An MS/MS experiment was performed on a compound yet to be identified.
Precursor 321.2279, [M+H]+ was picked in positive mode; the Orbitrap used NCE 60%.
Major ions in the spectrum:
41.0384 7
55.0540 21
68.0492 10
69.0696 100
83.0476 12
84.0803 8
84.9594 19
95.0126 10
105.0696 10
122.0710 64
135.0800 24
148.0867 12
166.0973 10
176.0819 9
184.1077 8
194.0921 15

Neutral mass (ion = [M+H]+): 321.2279 - 1.0073 = 320.2206 Da.
6 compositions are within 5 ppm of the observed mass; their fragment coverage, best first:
C17H28N4O2 -1.9 ppm, 94%
C12H29ClN8 +0.8 ppm, 53%
C10H28N10S -4.0 ppm, 47%
Under C17H28N4O2, m/z 135.0800 reads as C9H11O+; under C12H29ClN8 it has no valid formula.
The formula C17H28N4O2 best accounts for the observed fragments, at -1.9 ppm and RDBE 6.
Major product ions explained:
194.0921 C9H12N3O2+, loss of C8H17N
135.0800 C9H11O+, loss of C8H18N4O
122.0710 C6H8N3+, loss of C11H21NO2
69.0696 C5H9+, loss of C12H20N4O2
55.0540 C4H7+, loss of C13H22N4O2
Fragment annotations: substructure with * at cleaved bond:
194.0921 *C(=O)Cc1nc(C2CCOCC2)n[nH]1
69.0696 *C1CCCC1
55.0540 *CCCC*
All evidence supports C17H28N4O2 with the connectivity O=C(Cc1nc(C2CCOCC2)n[nH]1)NCCCC1CCCC1.
